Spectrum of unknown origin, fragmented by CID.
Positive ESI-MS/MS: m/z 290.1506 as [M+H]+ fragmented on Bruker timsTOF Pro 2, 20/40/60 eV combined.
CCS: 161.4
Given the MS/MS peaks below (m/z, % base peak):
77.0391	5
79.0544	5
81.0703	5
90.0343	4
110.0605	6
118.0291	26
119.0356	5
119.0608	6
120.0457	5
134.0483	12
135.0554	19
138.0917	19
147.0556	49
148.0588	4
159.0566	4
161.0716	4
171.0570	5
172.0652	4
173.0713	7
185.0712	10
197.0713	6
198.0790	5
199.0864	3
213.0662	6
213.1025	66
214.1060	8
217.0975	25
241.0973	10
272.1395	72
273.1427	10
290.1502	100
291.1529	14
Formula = C15H19N3O3
Groups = amide, alcohol, aniline nitrogen, pyridine, piperidine, furan
Smiles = CNC(=O)CC1(O)CCCN(c2nccc3occc23)C1
